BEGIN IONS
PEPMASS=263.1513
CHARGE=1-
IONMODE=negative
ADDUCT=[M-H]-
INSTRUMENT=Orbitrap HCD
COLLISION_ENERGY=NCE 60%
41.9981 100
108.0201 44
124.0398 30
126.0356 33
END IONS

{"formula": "C13H20N4O2", "precursor_ion": "C13H19N4O2-", "fragments": "124.0398 C6H6NO2-; 108.0201 C4H2N3O-; 41.9981 CNO-", "groups": "amide; lactam; pyrazole", "smiles": "CC(C)Cn1cc(NC(=O)C2CCNC(=O)C2)cn1"}
